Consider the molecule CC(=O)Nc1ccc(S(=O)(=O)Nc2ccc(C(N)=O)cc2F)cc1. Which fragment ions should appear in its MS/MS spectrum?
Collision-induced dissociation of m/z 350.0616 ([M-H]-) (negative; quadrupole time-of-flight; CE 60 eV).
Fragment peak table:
**STRONG** 110.0416 [C6H5FN-], 132.0329 [C7H4N2O-], 135.0363 [C7H4FN2-], 153.0470 [C7H6FN2O-]
**MEDIUM** 89.0267 [C6H3N-], 90.0357, 105.0222, 107.0380, 118.0294 [C7H4NO-], 133.0529 [C8H7NO-], 134.0264, 152.0389, 180.0685
**WEAK** 92.0500 [C6H6N-], 114.0226, 225.0694
Ion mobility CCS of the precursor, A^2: 182.6
